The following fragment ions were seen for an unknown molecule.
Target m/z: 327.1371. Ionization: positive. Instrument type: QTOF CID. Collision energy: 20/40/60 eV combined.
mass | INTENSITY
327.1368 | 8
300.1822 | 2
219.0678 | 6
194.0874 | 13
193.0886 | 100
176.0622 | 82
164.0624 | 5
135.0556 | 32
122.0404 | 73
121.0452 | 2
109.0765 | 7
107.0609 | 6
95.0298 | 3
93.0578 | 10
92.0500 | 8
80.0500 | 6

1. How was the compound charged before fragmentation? [M+H]+
2. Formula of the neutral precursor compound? C16H15FN6O
3. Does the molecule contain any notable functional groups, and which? urea, benzene ring, pyridine, aryl fluoride
4. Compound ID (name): 3-{[3-(4-fluorophenyl)-1H-1,2,4-triazol-5-yl]methyl}-1-[(pyridin-4-yl)methyl]urea
5. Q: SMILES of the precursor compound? c1cnccc1CNC(=O)NCc1nc(-c2ccc(F)cc2)n[nH]1
